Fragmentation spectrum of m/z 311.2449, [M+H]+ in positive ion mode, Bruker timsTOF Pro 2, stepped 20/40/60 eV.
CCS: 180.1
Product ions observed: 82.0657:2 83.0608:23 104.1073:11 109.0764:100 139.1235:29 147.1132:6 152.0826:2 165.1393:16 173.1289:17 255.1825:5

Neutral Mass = 310.2369
Precursor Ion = C16H31N4O2+
Fragments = 139.1235 C8H15N2+; 109.0764 C6H9N2+; 83.0608 C4H7N2+
Formula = C16H30N4O2
Rdbe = 4
Groups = alcohol; urea; pyrazole
Smiles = Cc1nn(C(C)(C)C)cc1C(C)NC(=O)NC(CO)C(C)C
